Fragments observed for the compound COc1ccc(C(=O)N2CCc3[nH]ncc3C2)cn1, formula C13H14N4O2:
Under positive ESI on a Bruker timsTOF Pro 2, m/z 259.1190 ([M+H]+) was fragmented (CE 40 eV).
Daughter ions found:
165.067  78%, 150.043  27%, 138.056  36%, 137.072  3%, 136.040  100%, 133.040  12%, 122.072  30%, 122.025  5%, 110.059  4%, 108.045  40%, 107.061  10%, 106.029  19%, 105.045  5%, 95.060  3%, 95.037  5%, 95.014  30%, 93.021  8%, 90.034  4%, 80.051  16%, 78.035  11%
Collision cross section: 162.9
